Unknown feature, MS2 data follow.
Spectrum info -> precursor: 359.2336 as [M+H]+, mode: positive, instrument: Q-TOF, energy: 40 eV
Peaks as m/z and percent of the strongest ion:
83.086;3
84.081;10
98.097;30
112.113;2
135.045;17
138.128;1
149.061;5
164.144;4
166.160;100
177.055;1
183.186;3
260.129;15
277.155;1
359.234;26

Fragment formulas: 260.129 C15H18NO3+, 166.160 C11H20N+, 135.045 C8H7O2+, 98.097 C6H12N+, 84.081 C5H10N+. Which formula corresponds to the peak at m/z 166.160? C11H20N+. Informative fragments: 84.081 = tetrahydropyridinium (piperidine type). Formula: C21H30N2O3. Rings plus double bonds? 8. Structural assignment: O=C(CCc1cccc2c1OCO2)NC1CCN(CC2CCCC2)CC1. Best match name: 3-(1,3-dioxaindan-4-yl)-N-[1-(cyclopentylmethyl)piperidin-4-yl]propanamide.
